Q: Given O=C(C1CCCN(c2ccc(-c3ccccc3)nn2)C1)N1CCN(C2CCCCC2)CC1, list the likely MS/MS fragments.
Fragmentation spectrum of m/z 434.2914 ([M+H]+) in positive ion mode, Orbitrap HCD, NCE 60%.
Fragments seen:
42.0338 -> 3 "C2H4N+" | 53.0385 -> 3 "C4H5+" | 67.0540 -> 9 "C5H7+" | 94.0649 -> 15 "C6H8N+" | 173.0708 -> 37 "C10H9N2O+" | 210.1026 -> 3 "C13H12N3+" | 238.1337 -> 19 "C15H16N3+" | 248.1180 -> 5 "C16H14N3+" | 266.1285 -> 100 "C16H16N3O+"
